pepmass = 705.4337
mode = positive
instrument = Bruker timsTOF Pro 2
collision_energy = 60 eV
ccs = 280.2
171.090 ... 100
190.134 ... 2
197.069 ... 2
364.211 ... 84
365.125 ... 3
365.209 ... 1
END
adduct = [2M+Na]+
formula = C19H27N5O
precursor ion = C38H54N10NaO2+
fragments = 364.211 C19H27N5NaO+; 171.090 C9H12N2Na+
groups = urea, pyridine, pyrazole
smiles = CCc1c(NC(=O)NC2CCCc3cccnc32)cnn1CC(C)C
